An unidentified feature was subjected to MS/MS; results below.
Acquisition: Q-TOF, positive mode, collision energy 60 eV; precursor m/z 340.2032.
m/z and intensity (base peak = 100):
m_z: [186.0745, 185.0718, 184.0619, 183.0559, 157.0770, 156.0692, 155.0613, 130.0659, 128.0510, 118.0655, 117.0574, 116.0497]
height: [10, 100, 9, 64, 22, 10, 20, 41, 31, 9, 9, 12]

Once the [M+H]+ adduct is accounted for, M = 340.2032 - 1.0073 = 339.1959 Da.
Even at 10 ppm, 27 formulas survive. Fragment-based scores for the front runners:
C18H30NO3P -1.2 ppm, 85%
C20H25N3O2 +3.7 ppm, 94%
C15H26ClN7 +6.2 ppm, 70%
Given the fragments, C20H25N3O2 is the most plausible formula (+3.7 ppm; RDBE 10).
How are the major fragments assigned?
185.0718 C11H9N2O+, loss of C9H17NO
183.0559 C11H7N2O+, loss of C9H19NO
157.0770 C10H9N2+, loss of C10H17NO2
156.0692 C10H8N2+, loss of C10H18NO2
155.0613 C10H7N2+, loss of C10H19NO2
128.0510 C9H6N+, loss of C11H20N2O2
118.0655 C8H8N+, loss of C12H18N2O2
117.0574 C8H7N+, loss of C12H19N2O2
Output: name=5-(methoxymethyl)-4-{octahydro-1H-cyclopenta[b]pyridine-1-carbonyl}-1-phenyl-1H-pyrazole; formula=C20H25N3O2; smiles=COCc1c(C(=O)N2CCCC3CCCC32)cnn1-c1ccccc1
